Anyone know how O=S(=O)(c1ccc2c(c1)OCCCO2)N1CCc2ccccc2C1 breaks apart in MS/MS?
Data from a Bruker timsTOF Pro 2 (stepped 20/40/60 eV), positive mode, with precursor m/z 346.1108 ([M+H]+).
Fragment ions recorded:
mz,intensity
77.039,16
91.054,14
107.013,87
132.082,77
149.060,95
165.055,13
213.022,100
346.111,68
